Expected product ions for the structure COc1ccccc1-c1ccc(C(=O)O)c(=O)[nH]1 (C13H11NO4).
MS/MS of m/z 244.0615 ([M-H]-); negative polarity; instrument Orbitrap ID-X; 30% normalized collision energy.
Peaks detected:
244.0608 10.3, 200.0710 100.0, 185.0475 48.6,
182.0605 2.2, 170.0605 15.7, 157.0653 3.8,
118.0295 4.3, 94.0294 3.6, 81.0342 2.6,
41.9981 4.4
